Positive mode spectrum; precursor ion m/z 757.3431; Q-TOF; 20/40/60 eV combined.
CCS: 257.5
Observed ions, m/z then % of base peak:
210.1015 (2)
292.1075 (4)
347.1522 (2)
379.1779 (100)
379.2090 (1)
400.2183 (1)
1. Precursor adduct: [2M+H]+
2. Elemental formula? C21H22N4O3
3. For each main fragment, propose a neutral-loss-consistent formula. 379.1779 C21H23N4O3+, 292.1075 C17H14N3O2+
4. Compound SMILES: C1(=O)CC(C(=O)Nc2cccc(-c3nc4ccccc4[nH]3)c2)CN1CCOC
